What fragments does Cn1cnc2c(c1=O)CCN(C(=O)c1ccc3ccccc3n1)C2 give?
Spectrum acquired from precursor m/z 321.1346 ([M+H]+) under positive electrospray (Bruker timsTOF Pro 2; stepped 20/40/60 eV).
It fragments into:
77.039;21  101.039;65  128.050;999  156.045;64  321.135;428
